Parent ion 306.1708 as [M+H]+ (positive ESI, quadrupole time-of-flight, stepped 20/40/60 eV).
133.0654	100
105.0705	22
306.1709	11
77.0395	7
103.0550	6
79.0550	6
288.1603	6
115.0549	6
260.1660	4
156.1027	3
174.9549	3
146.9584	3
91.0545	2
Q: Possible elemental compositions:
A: C10H20F5N5 (-1.2 ppm), C17H23NO4 (+2.7 ppm), C11H24N5O3P (+6.1 ppm), C10H20FN7O3 (+7.7 ppm); 18 CHNOPSFCl formulas within 10 ppm
Q: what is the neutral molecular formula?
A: C17H23NO4
Q: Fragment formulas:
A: 133.0654 C9H9O+; 105.0705 C8H9+; 77.0395 C6H5+
Q: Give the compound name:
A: 1-(2-ethylbenzoyl)-3-(methoxymethyl)piperidine-3-carboxylic acid
Q: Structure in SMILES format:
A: c1(CC)ccccc1C(=O)N1CCCC(COC)(C(=O)O)C1
